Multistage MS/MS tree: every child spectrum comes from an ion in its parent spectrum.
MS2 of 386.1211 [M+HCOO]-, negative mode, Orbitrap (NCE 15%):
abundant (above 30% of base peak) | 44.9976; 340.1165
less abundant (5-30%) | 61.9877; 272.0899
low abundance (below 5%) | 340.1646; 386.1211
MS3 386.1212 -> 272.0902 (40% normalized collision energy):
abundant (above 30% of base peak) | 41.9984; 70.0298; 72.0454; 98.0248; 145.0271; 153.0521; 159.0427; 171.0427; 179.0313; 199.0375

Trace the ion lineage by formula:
C18H19F3NO5- -(C5H6O3)-> C13H13F3NO2-
1. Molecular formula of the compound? C17H18F3NO3
2. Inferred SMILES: c1coc(C(C)(O)CNC(=O)CCc2ccc(C(F)(F)F)cc2)c1
